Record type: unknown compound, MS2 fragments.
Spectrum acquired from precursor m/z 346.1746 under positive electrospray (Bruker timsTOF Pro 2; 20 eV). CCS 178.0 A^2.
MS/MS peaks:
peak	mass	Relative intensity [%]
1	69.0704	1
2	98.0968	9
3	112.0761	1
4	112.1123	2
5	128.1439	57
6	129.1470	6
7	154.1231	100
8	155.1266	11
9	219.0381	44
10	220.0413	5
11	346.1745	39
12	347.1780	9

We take [M+H]+, so the intact neutral weighs 346.1746 - 1.0073 = 345.1673 Da.
Accurate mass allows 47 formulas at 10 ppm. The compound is C16H22F3N3O2 (+2.6 ppm, 6 rings plus double bonds).
Main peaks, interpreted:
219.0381 C8H6F3N2O2+, loss of C8H17N
154.1231 C9H16NO+, loss of C7H7F3N2O
128.1439 C8H18N+, loss of C8H5F3N2O2
98.0968 C6H12N+, loss of C10H11F3N2O2
Fragment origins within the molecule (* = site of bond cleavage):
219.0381 *C(=O)Nc1cccn(CC(F)(F)F)c1=O
154.1231 *C(=O)N1CCC(C)C(C)(C)C1
128.1439 *N1CCC(C)C(C)(C)C1
The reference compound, CC1CCN(C(=O)Nc2cccn(CC(F)(F)F)c2=O)CC1(C)C, has the formula C16H22F3N3O2.
